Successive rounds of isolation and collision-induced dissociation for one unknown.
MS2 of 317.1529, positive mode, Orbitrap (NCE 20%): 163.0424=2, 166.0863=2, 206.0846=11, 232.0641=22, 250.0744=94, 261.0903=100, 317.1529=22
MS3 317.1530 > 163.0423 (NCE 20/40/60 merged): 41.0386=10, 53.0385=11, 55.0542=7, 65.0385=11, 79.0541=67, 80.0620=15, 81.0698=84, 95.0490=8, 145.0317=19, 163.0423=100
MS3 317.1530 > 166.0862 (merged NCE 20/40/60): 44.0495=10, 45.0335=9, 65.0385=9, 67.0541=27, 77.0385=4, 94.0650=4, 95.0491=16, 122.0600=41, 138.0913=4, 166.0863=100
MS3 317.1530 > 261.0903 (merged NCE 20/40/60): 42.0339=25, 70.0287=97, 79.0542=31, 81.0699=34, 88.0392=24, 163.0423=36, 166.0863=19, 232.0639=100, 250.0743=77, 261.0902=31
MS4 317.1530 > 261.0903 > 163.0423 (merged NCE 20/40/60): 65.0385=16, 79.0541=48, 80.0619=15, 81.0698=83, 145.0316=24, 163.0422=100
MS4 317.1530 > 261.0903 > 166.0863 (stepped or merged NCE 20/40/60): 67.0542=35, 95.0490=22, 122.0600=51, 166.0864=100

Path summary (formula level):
C14H25N2O4S+ -(C8H14N2O)-> C6H11O3S+
C14H25N2O4S+ -(C5H13NO2S)-> C9H12NO2+
C14H25N2O4S+ -(C4H8)-> C10H17N2O4S+ -(C4H6N2O)-> C6H11O3S+
C14H25N2O4S+ -(C4H8)-> C10H17N2O4S+ -(CH5NO2S)-> C9H12NO2+
Adduct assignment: [M+H]+. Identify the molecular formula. C14H24N2O4S. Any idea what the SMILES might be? CC(C)=CCNC(=O)N1CCOC2(CCS(=O)(=O)CC2)C1.
